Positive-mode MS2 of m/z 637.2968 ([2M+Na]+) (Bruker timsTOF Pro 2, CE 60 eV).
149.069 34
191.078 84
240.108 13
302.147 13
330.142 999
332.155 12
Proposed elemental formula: C15H21N3O4. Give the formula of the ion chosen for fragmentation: C30H42N6NaO8+. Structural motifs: amide, methoxy, pyrrolidine. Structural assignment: CNC(=O)C1(COC)CCCN1C(=O)c1cc(C2CC2)no1.
